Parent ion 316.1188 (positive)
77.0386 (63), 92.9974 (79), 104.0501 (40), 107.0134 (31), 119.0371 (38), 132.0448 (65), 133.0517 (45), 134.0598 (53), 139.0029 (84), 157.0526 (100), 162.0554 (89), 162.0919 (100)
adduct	[M+H]+
formula	C17H17NO5
fragments	162.0919 C10H12NO+; 162.0554 C9H8NO2+; 157.0526 C10H7NO+
smiles	c1c(OC)ccc2c1CCCCN2C(=O)c1cc(C(=O)O)co1
name	5-(7-methoxy-2,3,4,5-tetrahydro-1H-1-benzazepine-1-carbonyl)furan-3-carboxylic acid
instrument	Bruker timsTOF Pro 2
collision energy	60 eV
ccs	170.0
